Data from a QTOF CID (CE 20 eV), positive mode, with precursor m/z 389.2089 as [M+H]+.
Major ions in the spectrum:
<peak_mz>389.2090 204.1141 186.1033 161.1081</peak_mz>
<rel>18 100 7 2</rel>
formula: C22H24N6O
smiles: O=C(NC1CCN(c2ccccn2)CC1)N1Cc2cnn(-c3ccccc3)c2C1
